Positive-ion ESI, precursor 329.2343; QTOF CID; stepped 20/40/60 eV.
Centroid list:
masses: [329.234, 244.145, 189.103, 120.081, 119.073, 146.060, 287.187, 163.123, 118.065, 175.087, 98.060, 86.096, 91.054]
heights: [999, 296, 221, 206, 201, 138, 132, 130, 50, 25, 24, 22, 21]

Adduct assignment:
[M+H]+
Exact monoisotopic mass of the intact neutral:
328.2263
From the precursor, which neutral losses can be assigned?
C3H6 (propene) to 287.187
MolecularFormula:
C19H28N4O
Write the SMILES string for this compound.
N(CC(C)(C)C#N)C(=O)c1ccc(N2CCN(C(C)C)CC2)cc1
